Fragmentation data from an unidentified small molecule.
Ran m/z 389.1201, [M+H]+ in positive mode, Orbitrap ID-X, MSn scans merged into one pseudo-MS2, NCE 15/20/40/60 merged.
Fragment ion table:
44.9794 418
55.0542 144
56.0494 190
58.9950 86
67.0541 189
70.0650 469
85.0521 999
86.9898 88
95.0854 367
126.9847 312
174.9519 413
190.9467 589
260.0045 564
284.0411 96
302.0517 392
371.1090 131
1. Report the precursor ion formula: C16H25N2O5S2+
2. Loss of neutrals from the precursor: C4H9NO (morpholine) to 302.0517
3. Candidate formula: C16H24N2O5S2
4. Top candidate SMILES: CC(O)CC1CCCN1C(=O)c1sccc1S(=O)(=O)N1CCOCC1
